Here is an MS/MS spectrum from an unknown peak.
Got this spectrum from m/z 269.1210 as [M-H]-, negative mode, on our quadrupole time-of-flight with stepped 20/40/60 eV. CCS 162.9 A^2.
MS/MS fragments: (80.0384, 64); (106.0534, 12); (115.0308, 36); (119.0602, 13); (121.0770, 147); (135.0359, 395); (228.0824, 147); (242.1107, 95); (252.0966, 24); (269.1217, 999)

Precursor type [M-H]-; M(neutral) = 269.1210 + 1.0073 = 270.1283 Da.
10 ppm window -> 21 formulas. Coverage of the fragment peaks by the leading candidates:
C15H15FN4 +0.7 ppm, 99%
C14H20ClFN2 -6.0 ppm, 95%
C10H18N6OS +7.4 ppm, 96%
C10H18N6OS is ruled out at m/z 252.0966, a fragment that C15H15FN4 explains as C15H11FN3-.
Formula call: C15H15FN4 | +0.7 ppm | RDBE 10
Observed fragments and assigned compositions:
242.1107 C14H13FN3-, loss of hydrogen cyanide (CHN)
228.0824 C12H9FN4-, loss of C3H5
135.0359 C7H4FN2-, loss of C8H10N2
121.0770 C7H9N2-, loss of C8H5FN2
115.0308 C7H3N2-, loss of C8H11FN2
80.0384 C4H4N2-, loss of C11H10FN2
Fragments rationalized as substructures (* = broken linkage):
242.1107 *c1c(F)cccc1N1CCCC(c2ccn[nH]2)C1
228.0824 *C(CN(*)c1cccc(F)c1C#N)c1ccn[nH]1
135.0359 *N(*)c1cccc(F)c1C#N
80.0384 *C(*)c1ccn[nH]1
Structure: N#Cc1c(F)cccc1N1CCCC(c2ccn[nH]2)C1 (C15H15FN4).
